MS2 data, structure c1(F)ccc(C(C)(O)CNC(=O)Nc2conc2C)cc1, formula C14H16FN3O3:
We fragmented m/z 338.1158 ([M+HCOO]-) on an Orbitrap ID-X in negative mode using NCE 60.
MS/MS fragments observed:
(41.9979,100),
(44.9976,5),
(83.0243,2),
(84.0083,3),
(95.0295,4),
(97.0400,4),
(99.0192,68),
(113.0348,5),
(137.0398,6)
